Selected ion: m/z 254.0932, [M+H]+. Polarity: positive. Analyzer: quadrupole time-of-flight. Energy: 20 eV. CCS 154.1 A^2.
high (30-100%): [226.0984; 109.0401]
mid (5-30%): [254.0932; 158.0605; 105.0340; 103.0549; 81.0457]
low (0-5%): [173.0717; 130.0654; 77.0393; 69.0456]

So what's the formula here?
C14H11N3O2
Detected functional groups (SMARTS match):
benzene ring
Propose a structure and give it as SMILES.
O=c1cccnn1Cc1cc(-c2ccccc2)on1
